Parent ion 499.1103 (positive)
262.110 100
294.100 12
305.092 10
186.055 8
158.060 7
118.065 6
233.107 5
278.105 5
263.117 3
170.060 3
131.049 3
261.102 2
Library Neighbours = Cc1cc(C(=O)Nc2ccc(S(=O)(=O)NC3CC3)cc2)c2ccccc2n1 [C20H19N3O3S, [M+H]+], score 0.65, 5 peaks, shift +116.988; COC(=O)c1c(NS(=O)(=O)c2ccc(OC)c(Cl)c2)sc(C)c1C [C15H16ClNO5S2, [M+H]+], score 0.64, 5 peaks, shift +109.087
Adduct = [M+H]+
Formula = C23H22N4O5S2
Fragments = 305.092 C18H13N2O3+; 186.055 C11H8NO2+; 158.060 C10H8NO+
Smiles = CCOC(=O)C1(C)C=C(Nc2ccc(S(=O)(=O)Nc3nccs3)cc2)C(=O)N1c1ccccc1
Instrument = Orbitrap ID-X
Collision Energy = NCE 60%
